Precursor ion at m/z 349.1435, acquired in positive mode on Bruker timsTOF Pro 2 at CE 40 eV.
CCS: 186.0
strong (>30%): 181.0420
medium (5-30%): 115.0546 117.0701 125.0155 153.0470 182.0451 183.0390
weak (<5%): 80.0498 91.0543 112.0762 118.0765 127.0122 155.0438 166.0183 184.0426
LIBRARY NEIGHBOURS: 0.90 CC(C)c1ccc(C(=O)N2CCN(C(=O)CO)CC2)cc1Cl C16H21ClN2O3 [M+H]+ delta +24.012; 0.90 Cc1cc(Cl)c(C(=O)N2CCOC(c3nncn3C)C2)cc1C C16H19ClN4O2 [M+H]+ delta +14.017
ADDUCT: [M+H]+
FORMULA: C17H21ClN4O2
PRECURSOR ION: C17H22ClN4O2+
SMILES: COC1CN(C(=O)c2ccc(C(C)C)c(Cl)c2)CC1c1c[nH]nn1
